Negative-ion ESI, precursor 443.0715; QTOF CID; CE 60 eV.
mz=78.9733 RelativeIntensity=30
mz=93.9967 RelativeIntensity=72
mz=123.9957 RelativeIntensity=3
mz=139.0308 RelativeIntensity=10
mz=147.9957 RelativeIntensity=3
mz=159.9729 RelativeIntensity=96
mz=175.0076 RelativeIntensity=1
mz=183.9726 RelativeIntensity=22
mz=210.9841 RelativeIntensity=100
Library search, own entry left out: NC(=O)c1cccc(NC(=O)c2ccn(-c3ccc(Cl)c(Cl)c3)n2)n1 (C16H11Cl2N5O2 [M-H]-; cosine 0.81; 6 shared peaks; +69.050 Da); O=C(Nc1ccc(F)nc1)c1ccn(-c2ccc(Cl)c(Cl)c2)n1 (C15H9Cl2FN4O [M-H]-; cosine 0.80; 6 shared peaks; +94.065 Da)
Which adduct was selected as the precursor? [M-H]-
Composition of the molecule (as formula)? C18H22Cl2N4O3S
Compute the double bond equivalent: 9
Predicted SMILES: CS(=O)(=O)NC1(CNC(=O)c2ccn(-c3ccc(Cl)c(Cl)c3)n2)CCCCC1
